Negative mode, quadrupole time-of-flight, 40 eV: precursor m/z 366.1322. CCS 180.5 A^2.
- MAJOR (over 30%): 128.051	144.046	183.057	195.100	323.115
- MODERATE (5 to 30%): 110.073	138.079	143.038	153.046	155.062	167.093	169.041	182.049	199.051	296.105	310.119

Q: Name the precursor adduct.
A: [M-H]-
Q: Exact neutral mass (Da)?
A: 367.1393
Q: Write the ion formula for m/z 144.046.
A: C9H6NO-
Q: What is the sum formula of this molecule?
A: C17H17N7O3
Q: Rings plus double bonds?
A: 13
Q: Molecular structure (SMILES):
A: O=C(NCC(=O)N1CCC(c2nn[nH]n2)C1)c1cnc2ccccc2c1O
